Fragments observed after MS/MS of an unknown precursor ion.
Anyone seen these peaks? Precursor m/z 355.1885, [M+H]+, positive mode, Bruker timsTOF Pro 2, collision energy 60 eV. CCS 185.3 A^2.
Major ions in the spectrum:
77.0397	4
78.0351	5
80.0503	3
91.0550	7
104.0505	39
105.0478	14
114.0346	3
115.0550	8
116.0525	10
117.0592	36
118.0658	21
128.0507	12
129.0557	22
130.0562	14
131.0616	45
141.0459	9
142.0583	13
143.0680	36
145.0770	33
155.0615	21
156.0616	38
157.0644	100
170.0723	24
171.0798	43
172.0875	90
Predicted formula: C18H22N6O2
Compound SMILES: Cc1noc(C2CN(Cc3cn(C)nc3-c3ccncc3)CC(C)O2)n1
